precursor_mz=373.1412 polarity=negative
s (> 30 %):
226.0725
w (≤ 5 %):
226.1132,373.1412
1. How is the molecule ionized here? [M-H]-
2. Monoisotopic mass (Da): 374.1491
3. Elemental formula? C20H18N6O2
4. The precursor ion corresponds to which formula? C20H17N6O2-
5. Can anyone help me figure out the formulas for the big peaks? 226.0725 C11H8N5O-
6. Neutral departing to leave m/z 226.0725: C9H9NO
7. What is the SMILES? NC(=O)CC(Nc1nc2c(cnn2-c2ccccc2)c(=O)[nH]1)c1ccccc1
8. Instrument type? Orbitrap ID-X
9. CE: 20% (normalized)
